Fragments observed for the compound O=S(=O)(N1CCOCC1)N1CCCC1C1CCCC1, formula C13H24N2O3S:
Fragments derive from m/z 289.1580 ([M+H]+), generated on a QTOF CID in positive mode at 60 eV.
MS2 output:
peaks = {77.039: 360, 79.055: 924, 81.071: 999, 84.045: 145, 86.060: 198, 88.076: 125, 91.055: 146, 93.070: 124, 95.086: 107, 96.081: 224, 110.097: 220, 138.129: 144}
CCS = 162.3
